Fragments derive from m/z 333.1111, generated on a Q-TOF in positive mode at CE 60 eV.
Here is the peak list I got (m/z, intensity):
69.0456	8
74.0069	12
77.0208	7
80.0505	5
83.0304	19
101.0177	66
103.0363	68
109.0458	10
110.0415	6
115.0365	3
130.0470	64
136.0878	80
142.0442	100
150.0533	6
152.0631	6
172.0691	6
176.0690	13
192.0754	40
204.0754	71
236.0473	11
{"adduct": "[M+H]+", "formula": "C12H15F3N6S", "smiles": "Cc1nsc(N(C)Cc2nnc3n2CC(C(F)(F)F)CC3)n1"}
